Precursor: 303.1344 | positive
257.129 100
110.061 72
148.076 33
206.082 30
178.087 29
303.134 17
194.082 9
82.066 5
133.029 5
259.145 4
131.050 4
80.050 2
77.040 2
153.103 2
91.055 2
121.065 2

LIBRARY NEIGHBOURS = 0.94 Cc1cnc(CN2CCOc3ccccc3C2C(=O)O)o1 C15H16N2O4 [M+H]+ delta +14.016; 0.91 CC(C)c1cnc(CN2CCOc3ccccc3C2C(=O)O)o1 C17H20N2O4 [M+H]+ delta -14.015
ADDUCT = [M+H]+
FORMULA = C16H18N2O4
PRECURSOR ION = C16H19N2O4+
GROUPS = carboxylic acid, tertiary amine, benzene ring
SMILES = CCc1cnc(CN2CCOc3ccccc3C2C(=O)O)o1
NAME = 4-[(5-ethyl-1,3-oxazol-2-yl)methyl]-2,3,4,5-tetrahydro-1,4-benzoxazepine-5-carboxylic acid
INSTRUMENT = Bruker timsTOF Pro 2
COLLISION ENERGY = stepped 20/40/60 eV
CCS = 168.7
